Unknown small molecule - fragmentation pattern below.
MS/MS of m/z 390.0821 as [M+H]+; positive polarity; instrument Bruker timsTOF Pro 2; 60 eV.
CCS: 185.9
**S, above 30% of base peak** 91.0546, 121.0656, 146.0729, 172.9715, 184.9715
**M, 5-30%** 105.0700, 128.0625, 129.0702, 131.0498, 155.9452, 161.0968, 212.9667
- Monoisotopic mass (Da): 389.0739
- Base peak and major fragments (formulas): 184.9715 C6H6BrN2+, 146.0729 C8H8N3+, 121.0656 C8H9O+
- Which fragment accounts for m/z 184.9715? C6H6BrN2+
- Which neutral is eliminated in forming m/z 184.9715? C12H15NO2
- Deduce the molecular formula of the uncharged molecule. C18H20BrN3O2
- What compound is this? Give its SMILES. COc1ccc(C2CCCN2CC(=O)Nc2ccc(Br)cn2)cc1
- Substance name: N-(5-bromopyridin-2-yl)-2-[2-(4-methoxyphenyl)pyrrolidin-1-yl]acetamide
